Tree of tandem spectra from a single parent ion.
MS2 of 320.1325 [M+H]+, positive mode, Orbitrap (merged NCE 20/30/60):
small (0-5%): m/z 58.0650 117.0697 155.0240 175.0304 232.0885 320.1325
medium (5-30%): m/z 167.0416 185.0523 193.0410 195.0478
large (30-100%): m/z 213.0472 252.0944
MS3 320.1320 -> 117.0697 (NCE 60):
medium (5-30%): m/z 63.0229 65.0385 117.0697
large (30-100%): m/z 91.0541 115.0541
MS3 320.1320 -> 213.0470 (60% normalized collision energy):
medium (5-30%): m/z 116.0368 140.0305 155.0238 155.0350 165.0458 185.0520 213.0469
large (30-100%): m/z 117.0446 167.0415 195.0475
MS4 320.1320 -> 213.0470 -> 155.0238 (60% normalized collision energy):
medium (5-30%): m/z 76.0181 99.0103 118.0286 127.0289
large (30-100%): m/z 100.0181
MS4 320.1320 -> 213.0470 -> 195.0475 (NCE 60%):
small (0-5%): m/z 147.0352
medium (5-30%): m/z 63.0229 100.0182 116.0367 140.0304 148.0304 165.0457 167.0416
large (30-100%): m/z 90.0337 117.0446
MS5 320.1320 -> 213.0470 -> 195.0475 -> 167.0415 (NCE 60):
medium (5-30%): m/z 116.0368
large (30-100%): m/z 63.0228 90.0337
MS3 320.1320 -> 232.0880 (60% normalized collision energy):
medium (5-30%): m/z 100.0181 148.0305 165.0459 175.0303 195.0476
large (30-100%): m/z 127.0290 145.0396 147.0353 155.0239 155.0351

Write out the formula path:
C15H16F2N5O+ -(C3H10FN3)-> C12H6FN2O+ -(C3H3F)-> C9H3N2O+
C15H16F2N5O+ -(C3H5FN2)-> C12H11FN3O+
Formula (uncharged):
C15H15F2N5O
Proposed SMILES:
CN(CCn1cccn1)C(=O)c1cccc2[nH]c(C(F)F)nc12
